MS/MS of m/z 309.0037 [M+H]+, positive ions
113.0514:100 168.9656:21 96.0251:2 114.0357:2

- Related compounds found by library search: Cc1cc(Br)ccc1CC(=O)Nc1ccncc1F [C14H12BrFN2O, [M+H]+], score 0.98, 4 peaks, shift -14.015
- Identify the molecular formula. C13H10BrFN2O
- Parent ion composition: C13H11BrFN2O+
- Assign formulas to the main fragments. 113.0514 C5H6FN2+
- In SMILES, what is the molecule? O=C(Cc1ccccc1Br)Nc1ccncc1F
- Instrument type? Bruker timsTOF Pro 2
- Which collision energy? 40 eV
- CCS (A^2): 158.8
